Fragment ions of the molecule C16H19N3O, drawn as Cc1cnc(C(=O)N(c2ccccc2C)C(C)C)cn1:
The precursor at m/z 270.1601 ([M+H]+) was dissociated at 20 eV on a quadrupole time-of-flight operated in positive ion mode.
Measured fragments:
93.045 0.143 C5H5N2+
121.040 0.337 C6H5N2O+
148.113 0.042 C10H14N+
210.103 0.526 C13H12N3+
228.114 1.000 C13H14N3O+
252.150 0.022 C16H18N3+
270.160 0.146 C16H20N3O+
